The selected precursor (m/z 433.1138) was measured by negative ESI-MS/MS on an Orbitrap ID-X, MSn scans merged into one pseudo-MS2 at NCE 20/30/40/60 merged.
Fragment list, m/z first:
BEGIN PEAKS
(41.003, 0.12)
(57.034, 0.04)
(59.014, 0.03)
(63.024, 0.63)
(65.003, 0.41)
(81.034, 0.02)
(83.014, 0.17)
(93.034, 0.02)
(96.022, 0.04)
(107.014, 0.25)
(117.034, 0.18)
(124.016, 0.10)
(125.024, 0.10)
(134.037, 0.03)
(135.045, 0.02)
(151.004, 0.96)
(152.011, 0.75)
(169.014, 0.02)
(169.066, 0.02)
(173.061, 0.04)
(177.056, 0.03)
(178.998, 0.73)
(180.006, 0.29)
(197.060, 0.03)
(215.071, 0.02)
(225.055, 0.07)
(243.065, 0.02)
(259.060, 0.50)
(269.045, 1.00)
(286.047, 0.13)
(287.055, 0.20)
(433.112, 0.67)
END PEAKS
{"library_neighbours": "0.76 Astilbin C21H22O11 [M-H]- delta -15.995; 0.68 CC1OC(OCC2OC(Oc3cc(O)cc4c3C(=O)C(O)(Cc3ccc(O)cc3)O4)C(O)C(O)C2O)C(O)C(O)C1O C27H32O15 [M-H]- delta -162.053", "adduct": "[M-H]-", "formula": "C21H22O10", "class": "Flavonoid glycosides", "groups": "ketone, phenol, alcohol, glycoside, benzene ring", "smiles": "CC1OC(OC2C(=O)c3c(O)cc(O)cc3OC2c2ccc(O)cc2)C(O)C(O)C1O", "name": "Engeletin", "reported_from": "Vitis vinifera, Smilax glabra and others"}
